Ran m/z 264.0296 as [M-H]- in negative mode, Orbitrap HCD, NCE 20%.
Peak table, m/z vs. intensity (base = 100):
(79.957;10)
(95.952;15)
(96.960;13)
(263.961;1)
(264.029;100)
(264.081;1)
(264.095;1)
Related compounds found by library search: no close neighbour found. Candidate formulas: C7H11N3O6S (+0.1 ppm), C13H9F2NOS (-1.6 ppm), C6H13ClFNO7 (+1.6 ppm), C6H6F3N7S (+4.3 ppm), C8H7N7O2S (-5.0 ppm); 18 CHNOPSFCl formulas within 5 ppm. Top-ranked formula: C7H11N3O6S. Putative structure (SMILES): NC(=O)C1CCC2CN1C(=O)N2OS(=O)(=O)O. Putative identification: Avibactam.
